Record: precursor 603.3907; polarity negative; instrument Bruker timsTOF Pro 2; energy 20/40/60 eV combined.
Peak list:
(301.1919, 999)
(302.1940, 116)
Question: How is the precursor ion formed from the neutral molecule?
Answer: [2M-H]-
Question: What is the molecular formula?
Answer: C18H26N2O2
